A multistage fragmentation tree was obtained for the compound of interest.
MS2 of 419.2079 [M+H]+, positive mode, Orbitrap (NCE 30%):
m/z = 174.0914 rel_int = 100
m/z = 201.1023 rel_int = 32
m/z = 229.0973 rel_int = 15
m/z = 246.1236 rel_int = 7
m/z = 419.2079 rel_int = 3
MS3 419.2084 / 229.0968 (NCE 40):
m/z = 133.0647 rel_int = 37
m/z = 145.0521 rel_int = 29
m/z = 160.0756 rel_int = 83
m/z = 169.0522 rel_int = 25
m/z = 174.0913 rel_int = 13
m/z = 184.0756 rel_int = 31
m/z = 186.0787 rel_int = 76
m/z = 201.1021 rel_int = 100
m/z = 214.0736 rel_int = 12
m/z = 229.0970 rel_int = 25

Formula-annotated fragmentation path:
C24H27N4O3+, minus C11H14N2O gives C13H13N2O2+
{"formula": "C24H26N4O3", "smiles": "COc1ccc(-c2n[nH]c(C)c2CC(=O)NCCc2c[nH]c3ccc(OC)cc23)cc1"}
